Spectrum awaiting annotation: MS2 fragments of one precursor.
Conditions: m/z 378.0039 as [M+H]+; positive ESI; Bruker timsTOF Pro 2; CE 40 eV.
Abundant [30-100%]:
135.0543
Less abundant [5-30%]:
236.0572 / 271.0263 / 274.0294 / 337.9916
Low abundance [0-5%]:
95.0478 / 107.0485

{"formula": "C12H7ClF3N5O2S", "rdbe": "10", "groups": "aniline nitrogen, sulfonamide, benzene ring, pyrimidine, trifluoromethyl, aryl chloride", "smiles": "c1(C(F)(F)F)cccc(Cl)c1S(=O)(=O)Nc1nc2ncccn2n1"}
